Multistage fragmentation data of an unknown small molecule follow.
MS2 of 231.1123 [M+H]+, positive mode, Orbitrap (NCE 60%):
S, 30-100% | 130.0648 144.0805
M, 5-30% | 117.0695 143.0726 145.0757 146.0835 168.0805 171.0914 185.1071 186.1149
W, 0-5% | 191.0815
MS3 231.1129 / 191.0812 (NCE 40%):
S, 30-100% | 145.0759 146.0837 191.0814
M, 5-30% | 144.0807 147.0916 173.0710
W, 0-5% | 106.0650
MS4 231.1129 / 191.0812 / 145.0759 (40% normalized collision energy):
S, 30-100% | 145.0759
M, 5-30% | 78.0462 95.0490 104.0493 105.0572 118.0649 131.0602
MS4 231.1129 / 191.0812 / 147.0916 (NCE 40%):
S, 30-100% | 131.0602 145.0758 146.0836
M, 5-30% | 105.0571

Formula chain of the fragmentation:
C13H15N2O2+, minus C3H4 gives C10H11N2O2+, minus CH2O2 gives C9H9N2+
C13H15N2O2+, minus C3H4 gives C10H11N2O2+, minus CO2 gives C9H11N2+
Formula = C13H14N2O2
Smiles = Cc1cc(C)n(-c2ccc(CC(=O)O)cc2)n1
